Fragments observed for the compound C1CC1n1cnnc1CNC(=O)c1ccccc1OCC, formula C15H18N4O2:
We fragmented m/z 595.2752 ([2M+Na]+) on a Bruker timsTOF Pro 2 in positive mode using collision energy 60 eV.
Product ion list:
BIG PEAKS, 30-100%: 309.1327 [C15H18N4NaO2+]. SMALL PEAKS, 0-5%: 161.0795 [C6H10N4Na+].
